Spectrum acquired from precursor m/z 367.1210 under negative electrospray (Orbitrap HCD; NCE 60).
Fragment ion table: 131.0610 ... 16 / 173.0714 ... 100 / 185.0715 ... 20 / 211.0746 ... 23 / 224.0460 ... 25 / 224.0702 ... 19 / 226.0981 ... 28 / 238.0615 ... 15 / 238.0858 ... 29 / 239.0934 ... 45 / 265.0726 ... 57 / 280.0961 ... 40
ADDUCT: [M+HCOO]-
PRECURSOR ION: C16H17F2N4O4-
FORMULA: C15H16F2N4O2
GROUPS: amide; benzene ring; pyrazole
SMILES: CC(=O)Nc1cc(C(=O)Nc2cnn(C)c2C(F)F)ccc1C
